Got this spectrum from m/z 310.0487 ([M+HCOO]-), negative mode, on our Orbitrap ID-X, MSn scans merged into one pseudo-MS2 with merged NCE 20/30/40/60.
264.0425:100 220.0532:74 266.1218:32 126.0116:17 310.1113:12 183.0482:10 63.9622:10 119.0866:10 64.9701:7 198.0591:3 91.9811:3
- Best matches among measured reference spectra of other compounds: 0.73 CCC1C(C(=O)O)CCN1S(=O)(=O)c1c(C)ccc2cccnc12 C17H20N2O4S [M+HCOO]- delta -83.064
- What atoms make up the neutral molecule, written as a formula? C13H12ClNO3
- Count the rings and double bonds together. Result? 8
- Elucidated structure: O=C(O)c1cc(Cl)cc(NC(=O)C2CC=CC2)c1
